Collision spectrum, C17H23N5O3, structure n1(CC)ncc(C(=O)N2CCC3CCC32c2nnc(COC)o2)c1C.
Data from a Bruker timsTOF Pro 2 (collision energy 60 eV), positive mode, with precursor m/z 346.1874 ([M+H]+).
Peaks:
strong (>30%): 109.040 [C5H5N2O+]
medium (5-30%): 137.072 [C7H9N2O+]
CCS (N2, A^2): 244.8
